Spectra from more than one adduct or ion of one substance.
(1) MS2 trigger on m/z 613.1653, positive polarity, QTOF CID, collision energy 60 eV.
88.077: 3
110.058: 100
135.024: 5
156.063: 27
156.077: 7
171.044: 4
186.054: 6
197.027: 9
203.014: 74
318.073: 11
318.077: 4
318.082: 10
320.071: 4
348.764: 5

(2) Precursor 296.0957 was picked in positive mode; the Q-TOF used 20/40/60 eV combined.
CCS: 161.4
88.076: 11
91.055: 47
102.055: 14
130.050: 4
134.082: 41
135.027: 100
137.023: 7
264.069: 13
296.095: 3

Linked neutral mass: 295.0880 from 613.1653 as [2M+Na]+, 295.0884 from 296.0957 as [M+H]+
Formula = C14H17NO4S
Fragments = from the [2M+Na]+ precursor, 318.077 C14H17NNaO4S+; 186.054 C11H8NO2+; 171.044 C11H7O2+; 156.063 C5H11NNaO3+; 110.058 C4H9NNaO+
Smiles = c1ccc2c(c1)C(C(=O)N(CCOC)CC(=O)O)CS2
